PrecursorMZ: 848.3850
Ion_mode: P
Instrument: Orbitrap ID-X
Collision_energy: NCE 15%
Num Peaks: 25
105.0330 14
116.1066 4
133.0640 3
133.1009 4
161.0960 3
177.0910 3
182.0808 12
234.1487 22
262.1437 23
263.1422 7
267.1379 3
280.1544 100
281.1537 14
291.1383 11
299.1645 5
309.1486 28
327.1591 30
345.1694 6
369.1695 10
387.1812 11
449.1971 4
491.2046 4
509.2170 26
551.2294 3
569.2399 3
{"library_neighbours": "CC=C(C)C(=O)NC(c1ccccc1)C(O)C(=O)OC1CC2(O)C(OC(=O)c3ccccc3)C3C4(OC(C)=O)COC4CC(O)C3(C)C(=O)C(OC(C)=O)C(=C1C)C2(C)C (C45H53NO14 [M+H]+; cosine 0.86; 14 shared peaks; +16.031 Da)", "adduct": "[M+H]+", "neutral_mass": "847.3779", "formula": "C46H57NO14", "precursor_ion": "C46H58NO14+", "fragments": "569.2399 C31H37O10+; 509.2170 C29H33O8+; 280.1544 C15H22NO4+; 262.1437 C15H20NO3+; 234.1487 C14H20NO2+; 116.1066 C6H14NO+; 105.0330 C7H5O+", "class": "Lipids and lipid-like molecules > Prenol lipids", "smiles": "CCCCCC(=O)NC(c1ccccc1)C(O)C(=O)OC1CC2(O)C(OC(=O)c3ccccc3)C3C4(OC(C)=O)COC4CC(O)C3(C)C(=O)C(OC(C)=O)C(=C1C)C2(C)C", "name": "Taxol C", "reported_from": "Taxus cuspidata, Taxus baccata, Taxus wallichiana, among others"}
